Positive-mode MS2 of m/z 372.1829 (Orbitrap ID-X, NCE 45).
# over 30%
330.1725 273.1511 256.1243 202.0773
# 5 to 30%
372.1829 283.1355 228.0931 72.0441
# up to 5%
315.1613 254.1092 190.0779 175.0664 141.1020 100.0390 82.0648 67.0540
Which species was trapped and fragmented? [M+H]+
Give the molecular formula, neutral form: C19H22FN5O2
Suggested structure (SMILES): CC(=O)NCC(=O)NC1CCN(c2ccc(-c3cccc(F)c3)nn2)CC1
